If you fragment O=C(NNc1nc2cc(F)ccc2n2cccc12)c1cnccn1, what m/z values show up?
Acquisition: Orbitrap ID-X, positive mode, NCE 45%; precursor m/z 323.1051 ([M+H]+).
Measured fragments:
```text
#1 79.0290 (5)
#2 81.0446 (10)
#3 97.0396 (9)
#4 121.0508 (2)
#5 173.0512 (100)
#6 200.0620 (66)
#7 201.0699 (46)
#8 216.0809 (4)
#9 243.0681 (5)
#10 277.0889 (2)
#11 278.0842 (6)
#12 305.0951 (43)
```
